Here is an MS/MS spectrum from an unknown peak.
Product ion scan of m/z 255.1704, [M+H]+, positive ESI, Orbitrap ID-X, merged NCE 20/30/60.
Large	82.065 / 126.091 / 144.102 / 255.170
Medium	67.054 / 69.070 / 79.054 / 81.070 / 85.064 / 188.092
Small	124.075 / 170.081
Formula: C13H22N2O3
Groups: carboxylic acid, urea, pyrrolidine
Smiles: O=C(O)CCC1CCN(C(=O)NC2CCCC2)C1
